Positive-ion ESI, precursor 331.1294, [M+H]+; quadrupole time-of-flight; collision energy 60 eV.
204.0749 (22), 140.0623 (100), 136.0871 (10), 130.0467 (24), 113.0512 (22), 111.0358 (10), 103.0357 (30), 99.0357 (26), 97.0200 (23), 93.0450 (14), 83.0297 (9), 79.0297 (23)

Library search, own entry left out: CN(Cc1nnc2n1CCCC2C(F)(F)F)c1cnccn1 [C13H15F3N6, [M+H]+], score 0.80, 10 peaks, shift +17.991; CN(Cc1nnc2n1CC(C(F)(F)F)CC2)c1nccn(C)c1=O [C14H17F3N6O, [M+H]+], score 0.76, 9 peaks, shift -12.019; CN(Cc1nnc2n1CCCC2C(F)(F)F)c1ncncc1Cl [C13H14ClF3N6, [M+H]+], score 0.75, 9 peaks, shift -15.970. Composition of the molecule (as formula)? C13H14F4N6. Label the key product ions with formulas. 204.0749 C8H9F3N3+, 140.0623 C6H7FN3+, 111.0358 C5H4FN2+, 103.0357 C5H5F2+, 99.0357 C4H4FN2+, 97.0200 C4H2FN2+, 93.0450 C5H5N2+, 79.0297 C4H3N2+. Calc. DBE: 8. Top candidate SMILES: CN(Cc1nnc2n1CC(C(F)(F)F)CC2)c1nccnc1F.
